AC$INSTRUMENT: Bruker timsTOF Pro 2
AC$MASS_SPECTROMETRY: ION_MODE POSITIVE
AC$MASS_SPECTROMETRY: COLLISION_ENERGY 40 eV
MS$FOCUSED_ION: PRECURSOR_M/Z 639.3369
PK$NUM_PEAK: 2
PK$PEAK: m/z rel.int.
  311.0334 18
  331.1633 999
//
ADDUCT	[2M+Na]+
NEUTRAL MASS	308.1736
FORMULA	C16H24N2O4
FRAGMENTS	331.1633 C16H24N2NaO4+
